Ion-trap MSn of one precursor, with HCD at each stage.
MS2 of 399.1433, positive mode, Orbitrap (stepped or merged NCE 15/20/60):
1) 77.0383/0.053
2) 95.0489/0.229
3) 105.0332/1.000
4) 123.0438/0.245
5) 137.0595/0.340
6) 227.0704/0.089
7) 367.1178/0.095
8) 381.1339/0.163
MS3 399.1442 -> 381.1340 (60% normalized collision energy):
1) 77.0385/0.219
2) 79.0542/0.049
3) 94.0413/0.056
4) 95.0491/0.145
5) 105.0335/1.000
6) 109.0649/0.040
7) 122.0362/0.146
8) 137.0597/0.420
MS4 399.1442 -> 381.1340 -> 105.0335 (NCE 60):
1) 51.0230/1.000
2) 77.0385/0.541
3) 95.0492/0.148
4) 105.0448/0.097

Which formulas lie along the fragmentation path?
C22H23O7+ -(H2O)-> C22H21O6+ -(C15H16O5)-> C7H5O+
ADDUCT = [M+H]+
FORMULA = C22H22O7
NAME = (5-benzoyloxy-4,6-dihydroxy-3-methoxycyclohexen-1-yl)methyl benzoate
SMILES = COC1C=C(COC(=O)c2ccccc2)C(O)C(OC(=O)c2ccccc2)C1O
